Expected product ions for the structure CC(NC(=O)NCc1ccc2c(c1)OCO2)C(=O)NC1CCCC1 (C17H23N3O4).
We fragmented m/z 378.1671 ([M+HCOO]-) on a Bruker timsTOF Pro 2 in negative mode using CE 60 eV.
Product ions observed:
**LESS ABUNDANT [5–30 %]** 139.0878 [C7H11N2O-] 138.0926 [C8H12NO-] 87.0562 [C3H7N2O-] 84.0815 [C5H10N-] 82.0655 [C5H8N-]
**ABUNDANT [> 30 %]** 155.1188 [C8H15N2O-]
CCS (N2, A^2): 191.2
